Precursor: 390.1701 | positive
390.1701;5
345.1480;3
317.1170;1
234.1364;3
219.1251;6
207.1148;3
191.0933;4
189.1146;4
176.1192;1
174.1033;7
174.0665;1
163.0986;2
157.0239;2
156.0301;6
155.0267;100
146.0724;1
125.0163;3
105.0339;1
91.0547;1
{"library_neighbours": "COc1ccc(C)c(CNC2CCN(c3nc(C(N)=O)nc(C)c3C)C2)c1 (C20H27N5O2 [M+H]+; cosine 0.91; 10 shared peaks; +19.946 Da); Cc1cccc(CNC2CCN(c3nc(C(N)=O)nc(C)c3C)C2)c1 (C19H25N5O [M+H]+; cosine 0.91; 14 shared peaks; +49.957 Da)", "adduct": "[M+H]+", "neutral_mass": "389.1619", "candidate_formulas": "C19H24ClN5O2 (+2.5 ppm), C16H30ClF2NO3S (+6.5 ppm), C11H25ClFN7O5 (+9.9 ppm); 95 CHNOPSFCl formulas within 10 ppm", "formula": "C19H24ClN5O2", "fragments": "191.0933 C9H11N4O+; 174.1033 C10H12N3+; 155.0267 C8H8ClO+; 125.0163 C7H6Cl+", "smiles": "c1(C)c(C)nc(C(N)=O)nc1N1CCC(NCc2ccc(Cl)c(OC)c2)C1", "instrument": "Bruker timsTOF Pro 2", "collision_energy": "40 eV", "ccs": "179.7"}
